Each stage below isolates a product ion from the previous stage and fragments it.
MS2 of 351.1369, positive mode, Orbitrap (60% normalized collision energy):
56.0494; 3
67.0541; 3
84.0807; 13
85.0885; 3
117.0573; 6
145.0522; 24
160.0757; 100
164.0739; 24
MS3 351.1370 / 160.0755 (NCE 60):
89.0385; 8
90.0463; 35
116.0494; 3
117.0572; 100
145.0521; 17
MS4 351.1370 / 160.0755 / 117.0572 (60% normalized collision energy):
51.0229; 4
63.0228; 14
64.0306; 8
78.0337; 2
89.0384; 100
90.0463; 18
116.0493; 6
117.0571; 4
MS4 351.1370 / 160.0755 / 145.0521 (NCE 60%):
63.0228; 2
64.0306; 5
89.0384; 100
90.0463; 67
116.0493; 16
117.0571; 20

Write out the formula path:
C17H23N2O4S+, minus C7H13NO3S gives C10H10NO+, minus C2H3O gives C8H7N+
C17H23N2O4S+, minus C7H13NO3S gives C10H10NO+, minus CH3 gives C9H7NO+
How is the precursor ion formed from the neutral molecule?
[M+H]+
Assigned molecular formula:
C17H22N2O4S
Predicted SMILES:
COc1ccc2[nH]cc(CC(=O)N3CCC(CS(C)(=O)=O)C3)c2c1
